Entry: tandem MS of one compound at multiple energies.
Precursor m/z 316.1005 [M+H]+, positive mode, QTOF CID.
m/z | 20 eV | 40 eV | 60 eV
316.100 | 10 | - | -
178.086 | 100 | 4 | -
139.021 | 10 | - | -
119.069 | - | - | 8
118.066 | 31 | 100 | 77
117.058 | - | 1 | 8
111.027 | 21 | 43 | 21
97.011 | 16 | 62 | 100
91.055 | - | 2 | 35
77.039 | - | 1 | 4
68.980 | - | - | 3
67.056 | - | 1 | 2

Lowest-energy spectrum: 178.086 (C10H12NO2+) on top. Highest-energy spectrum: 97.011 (C5H5S+) on top.
FRAGMENTS: 178.086 C10H12NO2+; 118.066 C8H8N+; 111.027 C6H7S+; 97.011 C5H5S+; 91.055 C7H7+
FORMULA: C17H17NO3S
SMILES: C(=O)(CCc1ccsc1)N1CC(C(=O)OC)c2ccccc21
